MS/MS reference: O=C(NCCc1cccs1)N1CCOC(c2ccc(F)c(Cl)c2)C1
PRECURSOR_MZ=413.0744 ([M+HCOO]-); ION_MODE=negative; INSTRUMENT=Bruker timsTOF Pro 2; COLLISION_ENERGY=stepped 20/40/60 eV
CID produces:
S, > 30 % at m/z 214.0439 367.0686.
M, 5–30 % at m/z 171.0016 184.0334.
W, ≤ 5 % at m/z 194.0375 156.9860 128.9913 158.0617.
Collision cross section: 195.9
